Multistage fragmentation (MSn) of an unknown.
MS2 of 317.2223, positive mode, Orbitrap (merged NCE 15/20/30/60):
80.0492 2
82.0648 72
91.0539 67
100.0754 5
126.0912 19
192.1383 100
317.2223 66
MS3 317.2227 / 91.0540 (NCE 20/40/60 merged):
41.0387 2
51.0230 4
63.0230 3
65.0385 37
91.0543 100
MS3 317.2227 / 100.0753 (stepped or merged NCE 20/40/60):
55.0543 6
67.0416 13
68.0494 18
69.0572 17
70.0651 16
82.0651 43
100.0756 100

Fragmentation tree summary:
C19H29N2O2+, minus C12H22N2O2 gives C7H7+
C19H29N2O2+, minus C14H19NO gives C5H10NO+
Note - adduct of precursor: [M+H]+
Provide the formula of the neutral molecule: C19H28N2O2
Best-matching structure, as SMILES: O=C(CCC1CCNC1)N1CCC(COCc2ccccc2)C1
